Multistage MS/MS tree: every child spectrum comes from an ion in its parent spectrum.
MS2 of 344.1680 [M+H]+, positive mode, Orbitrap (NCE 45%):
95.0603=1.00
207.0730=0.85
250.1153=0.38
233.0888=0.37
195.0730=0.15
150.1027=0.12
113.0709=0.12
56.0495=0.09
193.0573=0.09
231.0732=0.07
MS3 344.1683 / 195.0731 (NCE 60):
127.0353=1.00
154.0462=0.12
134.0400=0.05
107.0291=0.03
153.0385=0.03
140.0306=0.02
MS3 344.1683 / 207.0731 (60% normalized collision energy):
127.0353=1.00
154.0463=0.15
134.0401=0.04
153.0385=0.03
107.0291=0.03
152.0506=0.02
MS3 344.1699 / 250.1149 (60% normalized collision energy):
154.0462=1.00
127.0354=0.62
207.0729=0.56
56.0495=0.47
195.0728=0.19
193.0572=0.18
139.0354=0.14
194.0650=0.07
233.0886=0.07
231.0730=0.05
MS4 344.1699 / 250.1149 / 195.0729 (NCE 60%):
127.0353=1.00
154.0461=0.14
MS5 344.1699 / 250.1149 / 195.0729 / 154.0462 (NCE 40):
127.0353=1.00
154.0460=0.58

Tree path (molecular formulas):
C18H20F2N5+, minus C8H11N3 gives C10H9F2N2+
C18H20F2N5+, minus C7H11N3 gives C11H9F2N2+
C18H20F2N5+, minus C5H6N2 gives C13H14F2N3+, minus C3H5N gives C10H9F2N2+, minus C2H3N gives C8H6F2N+
Give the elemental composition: C18H19F2N5
Q: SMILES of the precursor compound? Cc1cn[nH]c1CNC1CCc2nc(-c3ccc(F)cc3F)cn2C1
